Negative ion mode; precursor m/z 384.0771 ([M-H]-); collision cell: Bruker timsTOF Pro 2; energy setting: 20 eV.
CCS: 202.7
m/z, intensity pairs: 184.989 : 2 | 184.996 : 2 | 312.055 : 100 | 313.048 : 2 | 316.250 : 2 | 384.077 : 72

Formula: C18H21Cl2NO4
Smiles: C1(C(=O)N(CCC(=O)O)C2CCOCC2)CC1c1cc(Cl)cc(Cl)c1
